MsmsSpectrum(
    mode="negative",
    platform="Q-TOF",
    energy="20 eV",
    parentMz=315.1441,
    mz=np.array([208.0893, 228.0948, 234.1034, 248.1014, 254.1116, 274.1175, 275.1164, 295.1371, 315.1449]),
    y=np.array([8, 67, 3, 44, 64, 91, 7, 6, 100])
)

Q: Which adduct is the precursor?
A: [M-H]-
Q: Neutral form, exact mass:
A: 316.1511
Q: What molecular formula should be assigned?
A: C14H19F3N4O
Q: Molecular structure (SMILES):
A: Cc1nn(CC(F)(F)F)c(C)c1C(C)C(=O)NC(C)CC#N
